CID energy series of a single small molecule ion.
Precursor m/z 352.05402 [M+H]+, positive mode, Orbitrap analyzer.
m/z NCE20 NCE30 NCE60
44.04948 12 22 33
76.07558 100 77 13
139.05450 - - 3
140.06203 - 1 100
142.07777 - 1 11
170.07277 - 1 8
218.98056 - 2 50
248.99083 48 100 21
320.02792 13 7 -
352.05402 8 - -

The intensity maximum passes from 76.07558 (C3H10NO+) at low energy to 140.06203 (C11H8+) at high energy.
- Write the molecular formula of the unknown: C16H18BrNO3
- Predicted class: Benzenoids / Naphthalenes
- What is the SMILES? COCCNC(=O)Cc1c(OC)ccc2cc(Br)ccc12
- Title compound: 2-(6-bromo-2-methoxynaphthalen-1-yl)-N-(2-methoxyethyl)acetamide
